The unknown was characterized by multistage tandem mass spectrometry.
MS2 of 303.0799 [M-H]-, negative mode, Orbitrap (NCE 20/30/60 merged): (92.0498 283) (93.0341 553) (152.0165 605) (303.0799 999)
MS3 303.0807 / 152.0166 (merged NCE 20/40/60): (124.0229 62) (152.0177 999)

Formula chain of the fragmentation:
C15H15N2O3S-, minus C8H9NO2 gives C7H6NOS-
formula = C15H16N2O3S
smiles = Cc1sc(NC(=O)COc2ccccc2)c(C(N)=O)c1C
